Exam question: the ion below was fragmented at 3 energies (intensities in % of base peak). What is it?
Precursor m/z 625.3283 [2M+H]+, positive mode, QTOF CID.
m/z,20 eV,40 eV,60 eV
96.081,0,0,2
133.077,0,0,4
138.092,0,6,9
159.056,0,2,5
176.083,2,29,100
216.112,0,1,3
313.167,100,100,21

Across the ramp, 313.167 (C17H21N4O2+) is the base peak at the low end and 176.083 (C9H10N3O+) at the high end.
Fragments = 313.167 C17H21N4O2+, 176.083 C9H10N3O+
Formula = C17H20N4O2
Smiles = Cc1noc(C)c1C(C)(C)NC(=O)c1ccc2c(c1)ncn2C
